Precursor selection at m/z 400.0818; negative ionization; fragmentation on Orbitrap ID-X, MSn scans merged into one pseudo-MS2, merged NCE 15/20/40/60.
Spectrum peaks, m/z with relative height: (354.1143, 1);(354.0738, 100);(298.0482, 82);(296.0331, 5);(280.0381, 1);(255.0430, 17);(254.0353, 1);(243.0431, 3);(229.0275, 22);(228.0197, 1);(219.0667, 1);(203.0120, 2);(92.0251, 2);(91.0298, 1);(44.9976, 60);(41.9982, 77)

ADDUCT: [M+HCOO]-
FORMULA: C17H14ClN5O2
SMILES: O=c1c2cnc3nc(-c4ccc(Cl)cc4)nn3c2ccn1CCCO
NAME: 2-(4-chlorophenyl)-7-(3-hydroxypropyl)pyrido[3,4-e][1,2,4]triazolo[1,5-a]pyrimidin-6(7H)-one
